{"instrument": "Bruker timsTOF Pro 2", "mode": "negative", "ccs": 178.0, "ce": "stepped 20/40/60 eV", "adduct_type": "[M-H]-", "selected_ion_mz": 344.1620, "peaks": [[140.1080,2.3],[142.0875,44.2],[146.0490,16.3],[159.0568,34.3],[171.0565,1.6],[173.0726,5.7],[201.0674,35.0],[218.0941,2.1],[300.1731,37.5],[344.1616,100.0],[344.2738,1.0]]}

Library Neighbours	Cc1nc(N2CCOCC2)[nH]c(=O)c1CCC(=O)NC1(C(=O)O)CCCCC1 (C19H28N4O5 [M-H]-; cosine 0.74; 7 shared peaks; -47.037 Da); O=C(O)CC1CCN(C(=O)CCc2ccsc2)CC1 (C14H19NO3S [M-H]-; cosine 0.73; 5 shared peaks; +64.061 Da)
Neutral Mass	345.1689
Formula	C18H23N3O4
Groups	carboxylic acid, amide, benzene ring, piperidine, imidazole
Smiles	C(CCc1ccc2[nH]c(=O)[nH]c2c1)C(=O)N1CC(C)CC(C(=O)O)C1
Name	5-methyl-1-[4-(2-oxo-2,3-dihydro-1H-1,3-benzodiazol-5-yl)butanoyl]piperidine-3-carboxylic acid
